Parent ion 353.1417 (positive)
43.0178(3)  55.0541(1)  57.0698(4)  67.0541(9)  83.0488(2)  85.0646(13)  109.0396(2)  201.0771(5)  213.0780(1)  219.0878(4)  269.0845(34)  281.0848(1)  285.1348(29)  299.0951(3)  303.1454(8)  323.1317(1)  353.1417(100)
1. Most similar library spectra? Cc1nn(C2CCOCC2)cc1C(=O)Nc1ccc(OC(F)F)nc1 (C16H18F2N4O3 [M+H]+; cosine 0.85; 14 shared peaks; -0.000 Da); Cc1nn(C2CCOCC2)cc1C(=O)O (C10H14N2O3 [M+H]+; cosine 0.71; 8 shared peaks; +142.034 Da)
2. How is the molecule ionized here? [M+H]+
3. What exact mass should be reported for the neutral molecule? 352.1347
4. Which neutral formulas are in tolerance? C16H18F2N4O3 (-0.8 ppm), C9H24ClF2N6O2P (-3.0 ppm), C11H22ClFN8S (-4.7 ppm); 42 CHNOPSFCl formulas within 5 ppm
5. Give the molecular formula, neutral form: C16H18F2N4O3
6. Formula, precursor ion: C16H19F2N4O3+
7. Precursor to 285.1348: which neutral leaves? CH2F2O
8. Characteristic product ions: 57.0698 = butyl cation
9. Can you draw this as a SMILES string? Cc1c(C(=O)Nc2ccc(OC(F)F)nc2)cnn1C1CCOCC1
10. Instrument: Orbitrap ID-X
11. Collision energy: NCE 20%
